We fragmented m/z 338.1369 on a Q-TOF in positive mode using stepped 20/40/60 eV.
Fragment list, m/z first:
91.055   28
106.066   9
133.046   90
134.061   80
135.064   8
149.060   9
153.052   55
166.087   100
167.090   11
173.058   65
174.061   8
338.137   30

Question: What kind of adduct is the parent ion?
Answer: [M+H]+
Question: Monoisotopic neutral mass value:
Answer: 337.1290
Question: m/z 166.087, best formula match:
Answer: C9H12NO2+
Question: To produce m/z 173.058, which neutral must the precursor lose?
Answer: C9H11NO2
Question: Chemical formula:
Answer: C18H18F3NO2
Question: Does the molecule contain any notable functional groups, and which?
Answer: amide, methoxy, benzene ring, trifluoromethyl
Question: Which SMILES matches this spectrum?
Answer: FC(F)(F)c1ccc(C(C)NC(=O)c2cccc(COC)c2)cc1
